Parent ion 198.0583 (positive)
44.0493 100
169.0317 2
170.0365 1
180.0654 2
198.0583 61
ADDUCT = [M+H]+
NEUTRAL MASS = 197.0510
FORMULA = C9H11NO2S
FRAGMENTS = 44.0493 C2H6N+
SMILES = CN1CCc2cc(C(=O)O)sc2C1
INSTRUMENT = Orbitrap ID-X
COLLISION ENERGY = NCE 20%
